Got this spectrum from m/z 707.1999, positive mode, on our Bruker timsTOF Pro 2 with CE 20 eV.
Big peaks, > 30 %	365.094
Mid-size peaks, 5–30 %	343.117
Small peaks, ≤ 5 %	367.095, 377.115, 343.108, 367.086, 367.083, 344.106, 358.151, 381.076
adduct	[2M+Na]+
formula	C18H18N2O3S
precursor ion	C36H36N4NaO6S2+
